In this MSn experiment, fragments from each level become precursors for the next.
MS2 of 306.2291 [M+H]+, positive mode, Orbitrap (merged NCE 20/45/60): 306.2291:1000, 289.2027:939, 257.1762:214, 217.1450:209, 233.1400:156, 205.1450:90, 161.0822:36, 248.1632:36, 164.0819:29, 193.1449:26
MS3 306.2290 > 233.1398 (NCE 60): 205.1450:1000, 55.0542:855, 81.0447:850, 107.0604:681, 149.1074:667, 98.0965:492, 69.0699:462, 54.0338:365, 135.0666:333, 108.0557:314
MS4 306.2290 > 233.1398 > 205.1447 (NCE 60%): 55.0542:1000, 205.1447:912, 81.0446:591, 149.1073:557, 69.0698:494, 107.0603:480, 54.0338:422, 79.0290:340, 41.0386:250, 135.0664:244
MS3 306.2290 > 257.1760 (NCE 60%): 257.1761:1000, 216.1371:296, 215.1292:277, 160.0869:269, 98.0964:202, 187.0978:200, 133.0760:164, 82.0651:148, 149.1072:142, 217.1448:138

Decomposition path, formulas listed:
C16H28N5O+ -(C4H11N)-> C12H17N4O+ -(CO)-> C11H17N4+
C16H28N5O+ -(CH7NO)-> C15H21N4+
Q: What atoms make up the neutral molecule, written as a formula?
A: C16H27N5O
Q: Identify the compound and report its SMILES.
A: COC1CC(CN)N(c2cc(N3CCC(C)CC3)ncn2)C1
Q: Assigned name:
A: 1-[(2S,4S)-4-methoxy-1-[6-(4-methylpiperidin-1-yl)pyrimidin-4-yl]pyrrolidin-2-yl]methanamine
